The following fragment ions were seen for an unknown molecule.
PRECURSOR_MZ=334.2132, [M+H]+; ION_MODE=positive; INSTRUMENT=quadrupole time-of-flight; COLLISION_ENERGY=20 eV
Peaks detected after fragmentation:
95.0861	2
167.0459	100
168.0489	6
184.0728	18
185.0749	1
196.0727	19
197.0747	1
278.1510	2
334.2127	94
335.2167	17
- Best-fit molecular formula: C18H27N3O3
- Proposed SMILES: COc1ncnc(OC)c1C(=O)N1CC2(CCCCC2)C1C(C)C
